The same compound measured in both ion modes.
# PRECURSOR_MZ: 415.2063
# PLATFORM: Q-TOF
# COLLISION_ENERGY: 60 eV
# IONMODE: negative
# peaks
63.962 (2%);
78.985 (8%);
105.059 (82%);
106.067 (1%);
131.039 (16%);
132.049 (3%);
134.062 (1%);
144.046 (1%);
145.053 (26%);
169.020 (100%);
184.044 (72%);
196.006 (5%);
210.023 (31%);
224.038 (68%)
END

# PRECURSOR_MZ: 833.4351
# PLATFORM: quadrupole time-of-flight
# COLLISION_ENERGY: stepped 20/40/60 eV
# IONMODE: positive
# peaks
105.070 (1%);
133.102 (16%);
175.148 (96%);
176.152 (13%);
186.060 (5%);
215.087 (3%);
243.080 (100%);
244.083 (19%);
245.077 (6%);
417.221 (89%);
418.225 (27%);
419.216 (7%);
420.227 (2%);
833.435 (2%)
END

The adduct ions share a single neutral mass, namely 416.2136 from 415.2063 as [M-H]-; 416.2139 from 833.4351 as [2M+H]+.
1. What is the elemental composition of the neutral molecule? C23H32N2O3S
2. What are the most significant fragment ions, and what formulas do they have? from the [2M+H]+ precursor, 243.080 C10H15N2O3S+; 186.060 C8H12NO2S+; 175.148 C13H19+; 133.102 C10H13+
3. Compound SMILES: Cc1ccc(S(C)(=O)=O)cc1NC(=O)CNC(c1ccc(C(C)C)cc1)C(C)C
4. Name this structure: N-(5-methanesulfonyl-2-methylphenyl)-2-({2-methyl-1-[4-(propan-2-yl)phenyl]propyl}amino)acetamide
